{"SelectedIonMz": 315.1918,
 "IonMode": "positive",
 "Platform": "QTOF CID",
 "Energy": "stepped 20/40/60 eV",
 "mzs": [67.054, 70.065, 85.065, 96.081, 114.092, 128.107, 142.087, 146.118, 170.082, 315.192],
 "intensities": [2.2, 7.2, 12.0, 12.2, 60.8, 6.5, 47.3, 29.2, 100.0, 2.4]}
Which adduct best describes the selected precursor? [M+H]+. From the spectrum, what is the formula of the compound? C15H26N2O5. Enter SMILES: COCC1(O)CCN(C(=O)CN2CCCCC(O)C2=O)CC1.
